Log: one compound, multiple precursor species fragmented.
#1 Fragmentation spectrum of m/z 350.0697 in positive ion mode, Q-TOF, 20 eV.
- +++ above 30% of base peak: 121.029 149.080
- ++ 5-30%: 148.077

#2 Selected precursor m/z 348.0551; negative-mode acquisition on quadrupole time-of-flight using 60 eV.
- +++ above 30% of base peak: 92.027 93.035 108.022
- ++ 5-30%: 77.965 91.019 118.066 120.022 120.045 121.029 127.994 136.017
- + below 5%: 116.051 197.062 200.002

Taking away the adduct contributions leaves 349.0624 from 350.0697 as [M+H]+; 349.0624 from 348.0551 as [M-H]-.
Question: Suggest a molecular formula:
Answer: C16H15NO6S
Question: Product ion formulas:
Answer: from the [M-H]- precursor, 121.029 C7H5O2-, 120.022 C7H4O2-, 108.022 C6H4O2-, 93.035 C6H5O-, 92.027 C6H4O-
Question: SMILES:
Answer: O=C(O)c1ccc(CCNS(=O)(=O)c2ccc3c(c2)OCO3)cc1
Question: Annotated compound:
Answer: 4-[2-(1,3-dioxaindane-5-sulfonamido)ethyl]benzoic acid
